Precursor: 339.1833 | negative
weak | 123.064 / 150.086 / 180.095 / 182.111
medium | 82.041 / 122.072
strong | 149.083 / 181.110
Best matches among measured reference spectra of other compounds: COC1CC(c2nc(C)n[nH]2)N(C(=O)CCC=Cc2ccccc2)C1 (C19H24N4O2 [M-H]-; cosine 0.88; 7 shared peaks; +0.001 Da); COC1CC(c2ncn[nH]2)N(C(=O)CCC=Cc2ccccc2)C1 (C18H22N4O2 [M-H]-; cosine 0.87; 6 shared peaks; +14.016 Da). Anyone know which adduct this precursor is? [M-H]-. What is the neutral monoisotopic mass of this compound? 340.1899. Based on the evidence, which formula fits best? C19H24N4O2. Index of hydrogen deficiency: 10. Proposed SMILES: C1CCc2cc(CC(=O)N3CC(OC)CC3c3nc(C)n[nH]3)ccc21. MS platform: Bruker timsTOF Pro 2. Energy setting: 40 eV. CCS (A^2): 194.1.
